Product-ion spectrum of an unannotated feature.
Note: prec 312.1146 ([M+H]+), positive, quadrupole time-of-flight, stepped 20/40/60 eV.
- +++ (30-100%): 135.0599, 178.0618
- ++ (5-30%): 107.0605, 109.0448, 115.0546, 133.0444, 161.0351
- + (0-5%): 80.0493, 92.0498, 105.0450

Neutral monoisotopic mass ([M+H]+): 312.1146 - 1.0073 = 311.1073 Da
Of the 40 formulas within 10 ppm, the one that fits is C17H14FN3O2 (+1.0 ppm, RDBE 12).
Sub-formulas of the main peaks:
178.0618 C8H8N3O2+, loss of C9H7F
135.0599 C9H8F+, loss of C8H7N3O2
133.0444 C9H6F+, loss of C8H9N3O2
115.0546 C9H7+, loss of C8H8FN3O2
109.0448 C7H6F+, loss of C10H9N3O2; fluorobenzyl
Structural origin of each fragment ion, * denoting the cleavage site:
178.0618 *NC(=O)c1ccc2[nH]c(=O)[nH]c2c1
135.0599 *C1CCc2ccc(F)cc21
133.0444 *C1CCc2ccc(F)cc21
115.0546 *c1ccc2c(c1)C(*)CC2
Verdict: O=C(NC1CCc2ccc(F)cc21)c1ccc2[nH]c(=O)[nH]c2c1 (formula C17H14FN3O2).
